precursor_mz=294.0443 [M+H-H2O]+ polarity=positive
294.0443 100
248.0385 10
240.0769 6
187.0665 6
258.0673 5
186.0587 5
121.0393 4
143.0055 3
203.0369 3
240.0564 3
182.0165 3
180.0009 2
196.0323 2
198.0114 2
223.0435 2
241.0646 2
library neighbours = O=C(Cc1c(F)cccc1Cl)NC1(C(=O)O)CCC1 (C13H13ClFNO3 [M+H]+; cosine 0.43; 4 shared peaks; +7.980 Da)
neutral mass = 311.0480
formula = C15H15Cl2NO2
fragments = 258.0673 C15H13ClNO+
neutral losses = ClH (hydrogen chloride) to 258.0673
smiles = C1CC(C)CC2C(=O)N(c3ccc(Cl)c(Cl)c3)C(=O)C12
instrument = Orbitrap ID-X, MSn scans merged into one pseudo-MS2
collision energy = merged NCE 20/40/60
